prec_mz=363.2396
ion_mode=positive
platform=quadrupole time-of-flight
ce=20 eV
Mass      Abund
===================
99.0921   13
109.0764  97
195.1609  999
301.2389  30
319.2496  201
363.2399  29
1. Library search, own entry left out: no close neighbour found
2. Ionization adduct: [M+H]+
3. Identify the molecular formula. C19H30N4O3
4. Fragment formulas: 319.2496 C18H31N4O+, 301.2389 C18H29N4+, 195.1609 C10H19N4+, 109.0764 C6H9N2+
5. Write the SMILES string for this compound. CCn1ccnc1CN1CCN(C(=O)C2(C(=O)O)CCCCCC2)CC1
